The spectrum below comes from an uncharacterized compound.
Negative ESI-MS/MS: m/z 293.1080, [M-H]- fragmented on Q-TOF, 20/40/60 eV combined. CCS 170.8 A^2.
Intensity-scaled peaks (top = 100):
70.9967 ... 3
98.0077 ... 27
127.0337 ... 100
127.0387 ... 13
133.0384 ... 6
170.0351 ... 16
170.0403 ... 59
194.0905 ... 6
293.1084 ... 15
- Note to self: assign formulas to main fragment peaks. 170.0403 C6H8N3OS-, 127.0337 C5H7N2S-, 98.0077 C4H4NS-
- Fragment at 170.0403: C6H8N3OS-
- Formula: C13H18N4O2S
- Unsaturation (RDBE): 7
- 2D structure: Cc1ncsc1CNC(=O)NC(C)c1c(C)noc1C
